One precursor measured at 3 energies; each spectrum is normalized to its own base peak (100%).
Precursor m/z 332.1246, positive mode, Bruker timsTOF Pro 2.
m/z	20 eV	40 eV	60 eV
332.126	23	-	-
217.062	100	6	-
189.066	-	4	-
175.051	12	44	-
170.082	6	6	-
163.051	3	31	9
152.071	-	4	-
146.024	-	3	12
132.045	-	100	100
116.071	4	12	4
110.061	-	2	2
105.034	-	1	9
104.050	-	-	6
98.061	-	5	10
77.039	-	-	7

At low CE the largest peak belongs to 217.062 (C11H9N2O3+); by high CE, 132.045 (C8H6NO+) is largest.
Adduct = [M+H]+
Fragments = 217.062 C11H9N2O3+, 175.051 C9H7N2O2+, 163.051 C8H7N2O2+, 146.024 C8H4NO2+, 132.045 C8H6NO+, 116.071 C5H10NO2+, 98.061 C5H8NO+
Formula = C16H17N3O5
Name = 1-[3-(2,4-dioxo-1,2,3,4-tetrahydroquinazolin-1-yl)propanoyl]pyrrolidine-3-carboxylic acid
Smiles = C(Cn1c(=O)[nH]c(=O)c2ccccc21)C(=O)N1CCC(C(=O)O)C1
